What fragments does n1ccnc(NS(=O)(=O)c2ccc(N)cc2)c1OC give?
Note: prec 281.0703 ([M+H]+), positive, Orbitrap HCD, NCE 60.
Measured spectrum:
65.0387 -- 54, 80.0496 -- 13, 92.0497 -- 100, 93.0575 -- 3, 94.0402 -- 2, 96.0559 -- 4, 108.0447 -- 72, 110.0603 -- 18, 126.0666 -- 10
